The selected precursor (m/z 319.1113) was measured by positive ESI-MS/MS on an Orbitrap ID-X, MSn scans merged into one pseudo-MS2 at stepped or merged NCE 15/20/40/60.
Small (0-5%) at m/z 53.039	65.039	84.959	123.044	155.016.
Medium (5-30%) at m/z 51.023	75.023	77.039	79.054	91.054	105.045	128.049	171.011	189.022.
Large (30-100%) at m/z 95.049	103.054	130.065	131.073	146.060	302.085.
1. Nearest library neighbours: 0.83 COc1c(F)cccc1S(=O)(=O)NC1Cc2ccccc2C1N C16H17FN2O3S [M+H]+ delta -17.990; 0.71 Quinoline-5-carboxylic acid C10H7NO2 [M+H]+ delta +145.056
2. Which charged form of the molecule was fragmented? [M+H]+
3. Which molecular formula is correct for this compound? C16H18N2O3S
4. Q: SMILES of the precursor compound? COc1ccccc1S(=O)(=O)NC1Cc2ccccc2C1N
